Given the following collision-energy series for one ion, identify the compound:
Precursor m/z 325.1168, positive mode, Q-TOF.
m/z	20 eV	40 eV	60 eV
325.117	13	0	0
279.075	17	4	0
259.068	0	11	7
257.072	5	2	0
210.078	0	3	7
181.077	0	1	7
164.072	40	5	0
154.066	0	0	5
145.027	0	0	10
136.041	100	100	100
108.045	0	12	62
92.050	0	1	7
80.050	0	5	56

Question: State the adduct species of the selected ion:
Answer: [M+H]+
Question: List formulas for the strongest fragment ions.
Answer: 279.075 C14H10F3N2O+, 259.068 C14H9F2N2O+, 164.072 C9H10NO2+, 136.041 C7H6NO2+, 80.050 C5H6N+
Question: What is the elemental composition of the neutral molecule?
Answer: C16H15F3N2O2
Question: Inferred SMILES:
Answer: CCOc1nc(C)ccc1C(=O)Nc1ccccc1C(F)(F)F
Question: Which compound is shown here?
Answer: 2-ethoxy-6-methyl-N-[2-(trifluoromethyl)phenyl]pyridine-3-carboxamide
